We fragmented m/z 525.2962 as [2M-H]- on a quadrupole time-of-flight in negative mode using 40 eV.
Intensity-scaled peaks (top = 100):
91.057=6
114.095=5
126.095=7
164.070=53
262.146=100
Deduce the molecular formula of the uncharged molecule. C15H21NO3. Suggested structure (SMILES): CC(C)CCC(=O)NC(Cc1ccccc1)C(=O)O.
